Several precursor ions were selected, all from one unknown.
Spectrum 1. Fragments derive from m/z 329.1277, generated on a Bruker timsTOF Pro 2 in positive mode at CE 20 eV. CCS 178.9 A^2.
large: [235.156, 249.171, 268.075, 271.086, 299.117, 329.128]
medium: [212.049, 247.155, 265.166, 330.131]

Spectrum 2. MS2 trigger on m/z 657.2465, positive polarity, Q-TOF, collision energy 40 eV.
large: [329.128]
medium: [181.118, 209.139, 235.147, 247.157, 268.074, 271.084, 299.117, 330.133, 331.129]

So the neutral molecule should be 328.1204 from 329.1277 as [M+H]+; 328.1196 from 657.2465 as [2M+H]+.
Neutral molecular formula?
C13H20N4O4S
Product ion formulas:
from the [2M+H]+ precursor, 329.128 C13H21N4O4S+, 299.117 C12H19N4O3S+, 268.074 C11H14N3O3S+
Which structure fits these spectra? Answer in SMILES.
C1OCC1S(=O)(=O)N1CC(C(=O)NC)C(c2cnn(C)c2)C1
Library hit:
(3R,4S)-N-methyl-4-(1-methyl-1H-pyrazol-4-yl)-1-(oxetane-3-sulfonyl)pyrrolidine-3-carboxamide
